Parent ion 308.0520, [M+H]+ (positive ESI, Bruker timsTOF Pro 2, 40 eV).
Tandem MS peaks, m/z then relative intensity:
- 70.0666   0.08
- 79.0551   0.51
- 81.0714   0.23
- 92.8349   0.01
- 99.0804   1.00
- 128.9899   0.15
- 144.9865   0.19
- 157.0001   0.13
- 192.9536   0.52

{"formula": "C12H15ClFNO3S", "smiles": "CC(NS(=O)(=O)c1c(F)cccc1Cl)C1CCCO1"}
